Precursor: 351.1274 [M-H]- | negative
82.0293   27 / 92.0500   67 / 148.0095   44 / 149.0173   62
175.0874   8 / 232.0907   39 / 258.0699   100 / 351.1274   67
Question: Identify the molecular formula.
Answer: C19H20N4OS
Question: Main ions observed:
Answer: 258.0699 C13H12N3OS-, 149.0173 C7H5N2S-, 92.0500 C6H6N-
Question: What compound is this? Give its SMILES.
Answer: O=C(CN1CCN(c2nc3ccccc3s2)CC1)Nc1ccccc1
Question: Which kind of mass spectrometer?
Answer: Orbitrap ID-X
Question: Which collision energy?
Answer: stepped or merged NCE 20/30/60
